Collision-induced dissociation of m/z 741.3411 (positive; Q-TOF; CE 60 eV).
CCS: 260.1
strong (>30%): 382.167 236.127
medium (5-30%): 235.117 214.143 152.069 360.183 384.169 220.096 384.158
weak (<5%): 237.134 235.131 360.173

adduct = [2M+Na]+
formula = C17H29NO5S
fragments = 382.167 C17H29NNaO5S+; 214.143 C11H20NO3+; 152.069 C6H11NNaO2+
name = 1-[2-(cyclohexanesulfonyl)-3-methylbutanoyl]-3-methylpyrrolidine-3-carboxylic acid
smiles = CC(C)C(C(=O)N1CCC(C)(C(=O)O)C1)S(=O)(=O)C1CCCCC1
